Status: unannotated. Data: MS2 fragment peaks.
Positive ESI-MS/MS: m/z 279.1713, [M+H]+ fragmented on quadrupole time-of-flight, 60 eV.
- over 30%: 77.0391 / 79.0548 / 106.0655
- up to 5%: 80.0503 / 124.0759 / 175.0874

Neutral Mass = 278.1630
Precursor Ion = C15H23N2O3+
Fragments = 175.0874 C10H11N2O+, 124.0759 C7H10NO+, 106.0655 C7H8N+, 79.0548 C6H7+, 77.0391 C6H5+
Formula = C15H22N2O3
Rdbe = 6
Groups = amide, methoxy, pyridine, pyrrolidine
Smiles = CCc1ccnc(C(=O)N2CC(OC)CC2COC)c1
